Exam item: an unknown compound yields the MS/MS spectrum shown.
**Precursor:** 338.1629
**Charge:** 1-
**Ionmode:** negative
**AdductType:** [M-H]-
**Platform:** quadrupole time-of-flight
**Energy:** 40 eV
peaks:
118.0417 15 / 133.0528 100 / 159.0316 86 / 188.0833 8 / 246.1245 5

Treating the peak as [M-H]- leaves a neutral of 338.1629 + 1.0073 = 339.1702 Da.
Accurate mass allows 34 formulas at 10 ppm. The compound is C18H21N5O2 (+1.9 ppm, 11 rings plus double bonds).
Consistent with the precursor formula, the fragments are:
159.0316 C7H3N4O-, loss of C11H17NO
133.0528 C6H5N4-, loss of C12H15NO2
118.0417 C6H4N3-, loss of C12H16N2O2
Substructures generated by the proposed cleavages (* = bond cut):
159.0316 *C(=O)Nc1nnc2ccccn12
133.0528 *Nc1nnc2ccccn12
118.0417 *c1nnc2ccccn12
Assigned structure CC(C)(O)CN(Cc1ccccc1)C(=O)Nc1nnc2ccccn12; molecular formula C18H21N5O2.
